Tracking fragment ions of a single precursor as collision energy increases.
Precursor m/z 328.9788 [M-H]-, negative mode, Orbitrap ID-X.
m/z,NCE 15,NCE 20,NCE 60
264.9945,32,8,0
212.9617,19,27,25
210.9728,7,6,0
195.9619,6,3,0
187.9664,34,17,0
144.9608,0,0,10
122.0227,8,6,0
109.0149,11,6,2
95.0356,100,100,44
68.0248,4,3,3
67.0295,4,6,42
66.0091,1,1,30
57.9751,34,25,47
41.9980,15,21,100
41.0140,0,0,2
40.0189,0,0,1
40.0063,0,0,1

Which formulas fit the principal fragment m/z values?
66.0091 C2N3-, 57.9751 CNS-, 41.9980 CNO-
Which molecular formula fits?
C10H8Cl2N6OS
In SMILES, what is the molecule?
Cn1nnc(NC(=S)NC(=O)c2cc(Cl)ccc2Cl)n1
Name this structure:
2,5-dichloro-N-[(2-methyl-2H-tetrazol-5-yl)carbamothioyl]benzamide
